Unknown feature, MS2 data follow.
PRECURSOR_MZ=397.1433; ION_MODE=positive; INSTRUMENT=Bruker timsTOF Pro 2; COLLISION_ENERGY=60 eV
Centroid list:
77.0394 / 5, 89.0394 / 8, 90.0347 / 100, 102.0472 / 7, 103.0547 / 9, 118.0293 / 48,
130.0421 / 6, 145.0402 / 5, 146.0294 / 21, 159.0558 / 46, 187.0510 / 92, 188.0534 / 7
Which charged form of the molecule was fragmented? [M+H]+. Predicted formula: C21H21ClN4O2. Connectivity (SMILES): Cc1nnc(-c2ccc(C(=O)N3CCCN(c4ccccc4Cl)CC3)cc2)o1.
